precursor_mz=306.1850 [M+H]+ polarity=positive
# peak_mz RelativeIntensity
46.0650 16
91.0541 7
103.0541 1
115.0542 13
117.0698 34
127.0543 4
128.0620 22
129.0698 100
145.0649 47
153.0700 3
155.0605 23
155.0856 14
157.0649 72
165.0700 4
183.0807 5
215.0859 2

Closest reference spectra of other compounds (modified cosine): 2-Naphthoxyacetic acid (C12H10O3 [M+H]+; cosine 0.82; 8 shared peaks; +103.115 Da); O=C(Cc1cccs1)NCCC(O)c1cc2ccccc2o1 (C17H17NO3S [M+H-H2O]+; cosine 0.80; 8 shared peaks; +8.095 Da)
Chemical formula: C21H23NO
Class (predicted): Benzenoids > Naphthalenes
Suggested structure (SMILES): CN(C)C(CCOc1cccc2ccccc12)c1ccccc1
So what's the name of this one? Dapoxetine
MS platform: Orbitrap ID-X
CE: 60% (normalized)
